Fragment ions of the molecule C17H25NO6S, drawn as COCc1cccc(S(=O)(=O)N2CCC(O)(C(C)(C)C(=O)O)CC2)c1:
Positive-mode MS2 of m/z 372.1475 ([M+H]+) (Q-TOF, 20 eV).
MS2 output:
Masse 185.0270 Int. 3
Masse 214.0538 Int. 9
Masse 276.1048 Int. 3
Masse 294.1160 Int. 6
Masse 308.1320 Int. 100
Masse 322.1112 Int. 4
Masse 354.1388 Int. 5
Collision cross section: 185.7
